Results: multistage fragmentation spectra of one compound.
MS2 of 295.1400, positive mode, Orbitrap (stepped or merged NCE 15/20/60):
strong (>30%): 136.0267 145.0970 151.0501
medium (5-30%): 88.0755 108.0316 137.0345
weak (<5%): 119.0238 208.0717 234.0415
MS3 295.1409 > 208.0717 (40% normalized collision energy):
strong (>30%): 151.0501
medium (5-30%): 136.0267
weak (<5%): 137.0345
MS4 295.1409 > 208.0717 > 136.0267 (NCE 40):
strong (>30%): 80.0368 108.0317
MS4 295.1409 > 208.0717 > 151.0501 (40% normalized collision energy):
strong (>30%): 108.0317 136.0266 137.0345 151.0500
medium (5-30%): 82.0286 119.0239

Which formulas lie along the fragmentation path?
C13H19N4O4+ -(C4H9NO)-> C9H10N3O3+ -(C3H6NO)-> C6H4N2O2+
C13H19N4O4+ -(C4H9NO)-> C9H10N3O3+ -(C2H3NO)-> C7H7N2O2+
Question: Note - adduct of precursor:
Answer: [M+H]+
Question: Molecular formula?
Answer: C13H18N4O4
Question: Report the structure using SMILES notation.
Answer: COc1ccc(NC(=O)NCC(=O)N2CCOCC2)cn1
